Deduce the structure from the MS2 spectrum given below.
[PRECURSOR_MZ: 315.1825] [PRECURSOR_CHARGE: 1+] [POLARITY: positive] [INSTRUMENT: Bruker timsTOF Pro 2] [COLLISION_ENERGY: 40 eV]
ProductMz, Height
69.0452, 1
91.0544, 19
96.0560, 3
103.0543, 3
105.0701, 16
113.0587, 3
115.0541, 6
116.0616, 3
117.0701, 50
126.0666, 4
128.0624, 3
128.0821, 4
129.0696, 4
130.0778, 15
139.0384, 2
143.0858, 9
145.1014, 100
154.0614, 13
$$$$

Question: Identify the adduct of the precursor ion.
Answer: [M+H]+
Question: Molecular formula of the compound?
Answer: C17H22N4O2
Question: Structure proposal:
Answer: COc1nn(C)cc1NC(=O)NC1CCCc2ccccc2C1
